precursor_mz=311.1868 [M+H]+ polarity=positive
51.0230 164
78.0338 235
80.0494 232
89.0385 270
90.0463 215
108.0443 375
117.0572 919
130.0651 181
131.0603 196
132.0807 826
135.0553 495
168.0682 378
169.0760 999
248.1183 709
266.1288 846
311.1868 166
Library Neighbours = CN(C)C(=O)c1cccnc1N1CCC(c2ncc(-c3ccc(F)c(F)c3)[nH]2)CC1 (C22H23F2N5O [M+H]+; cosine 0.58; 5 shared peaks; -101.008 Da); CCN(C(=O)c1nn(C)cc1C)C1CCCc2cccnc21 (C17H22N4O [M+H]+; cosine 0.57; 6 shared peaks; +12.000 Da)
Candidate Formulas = C10H24ClFN8 (-0.4 ppm), C18H22N4O (+0.5 ppm), C14H27FO6 (+1.2 ppm), C17H26O5 (+4.8 ppm); 11 CHNOPSFCl formulas within 5 ppm
Formula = C18H22N4O
Neutral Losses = C2H7N (dimethylamine or ethylamine) to 266.1288
Smiles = CN(C)C(=O)c1cccnc1N1CCC(c2ccccn2)CC1
Instrument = Orbitrap ID-X, MSn scans merged into one pseudo-MS2
Collision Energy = stepped or merged NCE 20/30/40/60
